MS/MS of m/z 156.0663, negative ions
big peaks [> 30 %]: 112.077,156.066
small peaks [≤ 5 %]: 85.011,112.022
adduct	[M-H]-
neutral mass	157.0739
formula	C7H11NO3
neutral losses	CO2 (carbon dioxide) to 112.077
smiles	CN1C(=O)CCC1CC(=O)O
instrument	Orbitrap ID-X
collision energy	NCE 20%
